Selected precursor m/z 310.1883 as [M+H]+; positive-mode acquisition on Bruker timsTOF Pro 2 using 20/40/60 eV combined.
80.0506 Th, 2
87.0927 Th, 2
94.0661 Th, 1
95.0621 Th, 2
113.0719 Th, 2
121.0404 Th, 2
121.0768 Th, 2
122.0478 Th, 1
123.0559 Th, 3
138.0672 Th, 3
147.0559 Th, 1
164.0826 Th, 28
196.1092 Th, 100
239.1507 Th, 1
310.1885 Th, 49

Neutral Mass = 309.1801
Formula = C14H23N5O3
Smiles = COCCn1nc(C)c(NC(=O)N2CCNC(=O)C2C)c1C
